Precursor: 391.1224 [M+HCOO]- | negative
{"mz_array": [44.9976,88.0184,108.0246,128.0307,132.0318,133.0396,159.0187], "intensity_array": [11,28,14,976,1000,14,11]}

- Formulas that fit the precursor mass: C17H16F2N4O2 (+0.2 ppm), C11H26N2O6S2 (+2.8 ppm), C21H24Cl2 (-3.8 ppm); 41 CHNOPSFCl formulas within 5 ppm
- Anyone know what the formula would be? C17H16F2N4O2
- Which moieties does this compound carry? tertiary amine; urea; benzene ring; aryl fluoride
- Annotation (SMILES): CN(C)Cc1noc2ccc(NC(=O)Nc3c(F)cccc3F)cc12
- MS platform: Orbitrap ID-X
- CE: NCE 60
